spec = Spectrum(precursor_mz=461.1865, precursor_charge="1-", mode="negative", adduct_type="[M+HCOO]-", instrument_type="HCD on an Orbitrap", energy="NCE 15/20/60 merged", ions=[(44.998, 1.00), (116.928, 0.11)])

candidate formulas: C21H28N4O3S (+0.2 ppm), C19H22F2N8O (-0.4 ppm), C11H29FN10O2S2 (-4.2 ppm); 62 CHNOPSFCl formulas within 5 ppm
formula: C21H28N4O3S
groups: lactam, aniline nitrogen, sulfonamide, benzene ring, piperazine
smiles: CC(C)CN1CCn2cc(S(=O)(=O)N3CCN(c4ccccc4)CC3)cc2C1=O
name: 2-(2-METHYLPROPYL)-7-[(4-PHENYLPIPERAZIN-1-YL)SULFONYL]-1H,2H,3H,4H-PYRROLO[1,2-A]PYRAZIN-1-ONE
